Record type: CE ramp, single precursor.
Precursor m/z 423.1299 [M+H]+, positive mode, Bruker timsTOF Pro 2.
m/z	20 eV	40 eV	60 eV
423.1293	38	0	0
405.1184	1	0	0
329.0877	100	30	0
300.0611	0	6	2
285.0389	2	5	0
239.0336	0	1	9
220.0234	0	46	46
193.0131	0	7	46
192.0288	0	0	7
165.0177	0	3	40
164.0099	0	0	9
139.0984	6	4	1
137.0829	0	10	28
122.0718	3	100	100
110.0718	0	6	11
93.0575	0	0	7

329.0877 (C16H14FN4OS+) dominates at low energy and 122.0718 (C6H8N3+) at high energy.
Which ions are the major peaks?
329.0877 C16H14FN4OS+; 220.0234 C11H7FNOS+; 193.0131 C10H6FOS+; 165.0177 C9H6FS+; 122.0718 C6H8N3+; 110.0718 C5H8N3+
Which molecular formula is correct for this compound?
C22H19FN4O2S
Any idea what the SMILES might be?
c1ccccc1OCc1c(C(=O)NCc2nnc3n2CCC3)sc2cccc(F)c12
